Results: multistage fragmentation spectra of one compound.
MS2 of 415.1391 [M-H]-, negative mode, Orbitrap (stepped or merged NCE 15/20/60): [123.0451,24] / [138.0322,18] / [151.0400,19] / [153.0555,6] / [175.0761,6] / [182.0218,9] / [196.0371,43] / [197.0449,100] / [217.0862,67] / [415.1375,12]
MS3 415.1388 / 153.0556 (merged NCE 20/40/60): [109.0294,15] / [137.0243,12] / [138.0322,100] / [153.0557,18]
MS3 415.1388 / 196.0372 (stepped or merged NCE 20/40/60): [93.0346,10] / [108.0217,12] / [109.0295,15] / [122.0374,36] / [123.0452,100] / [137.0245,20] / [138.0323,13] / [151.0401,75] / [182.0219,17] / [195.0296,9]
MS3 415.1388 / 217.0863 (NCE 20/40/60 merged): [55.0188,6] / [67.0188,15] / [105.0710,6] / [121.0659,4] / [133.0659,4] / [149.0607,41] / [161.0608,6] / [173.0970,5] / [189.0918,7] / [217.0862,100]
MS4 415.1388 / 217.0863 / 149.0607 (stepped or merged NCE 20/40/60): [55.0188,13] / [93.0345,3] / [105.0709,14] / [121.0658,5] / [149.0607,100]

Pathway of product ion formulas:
C22H23O8-, minus C14H14O5 gives C8H9O3-
C22H23O8-, minus C13H15O3 gives C9H8O5-
C22H23O8-, minus C9H10O5 gives C13H13O3-, minus C4H4O gives C9H9O2-
1. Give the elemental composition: C22H24O8
2. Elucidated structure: CC1(O)C(=O)C2=C(C=C(C=CC)OC2)CC1OC(=O)c1c(O)cc(OC)c(O)c1C
